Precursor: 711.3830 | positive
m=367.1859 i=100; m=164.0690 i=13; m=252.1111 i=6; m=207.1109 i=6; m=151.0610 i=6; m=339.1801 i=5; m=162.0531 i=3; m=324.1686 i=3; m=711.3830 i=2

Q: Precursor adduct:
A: [2M+Na]+
Q: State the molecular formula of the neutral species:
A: C17H24N6O2
Q: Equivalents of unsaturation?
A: 9
Q: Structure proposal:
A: Cc1ccc(-n2nnnc2N2CCCC(O)(CC(=O)N(C)C)C2)cc1
Q: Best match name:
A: 2-{3-hydroxy-1-[1-(4-methylphenyl)-1H-1,2,3,4-tetrazol-5-yl]piperidin-3-yl}-N,N-dimethylacetamide
Q: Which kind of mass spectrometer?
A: Bruker timsTOF Pro 2
Q: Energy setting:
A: 20/40/60 eV combined
Q: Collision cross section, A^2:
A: 262.6
